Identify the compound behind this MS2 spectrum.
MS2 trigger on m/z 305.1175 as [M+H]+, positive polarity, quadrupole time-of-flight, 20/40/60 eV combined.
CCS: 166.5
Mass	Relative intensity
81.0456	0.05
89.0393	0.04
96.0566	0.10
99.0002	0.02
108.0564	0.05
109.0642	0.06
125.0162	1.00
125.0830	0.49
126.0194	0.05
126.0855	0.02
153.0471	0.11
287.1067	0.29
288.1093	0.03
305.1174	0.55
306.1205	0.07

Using [M+H]+, the arithmetic 305.1175 - 1.0073 gives 304.1102 Da for M.
Entry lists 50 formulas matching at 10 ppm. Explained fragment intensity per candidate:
C10H14F2N6O3 +2.2 ppm, 96%
C15H17ClN4O +3.7 ppm, 95%
C13H13FN6O2 +6.0 ppm, 96%
Both C15H17ClN4O and C10H14F2N6O3 annotate the same product ions, yet the formula is C15H17ClN4O (+3.7 ppm, RDBE 9).
The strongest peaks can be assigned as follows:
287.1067 C15H16ClN4+, loss of water (H2O)
153.0471 C9H10Cl+, loss of C6H8N4O
125.0830 C5H9N4+, loss of C10H9ClO
125.0162 C7H6Cl+, loss of C8H12N4O; chlorobenzyl
108.0564 C5H6N3+, loss of C10H12ClNO
96.0566 C4H6N3+, loss of C11H12ClNO
81.0456 C4H5N2+, loss of C11H13ClN2O
Pieces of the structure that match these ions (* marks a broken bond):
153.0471 *C(C)Cc1ccccc1Cl
125.0830 *NCc1nccc(N)n1
125.0162 *Cc1ccccc1Cl
108.0564 *Cc1nccc(N)n1
The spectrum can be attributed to N-[(4-aminopyrimidin-2-yl)methyl]-3-(2-chlorophenyl)-2-methylpropanamide, C15H17ClN4O, CC(Cc1ccccc1Cl)C(=O)NCc1nccc(N)n1.
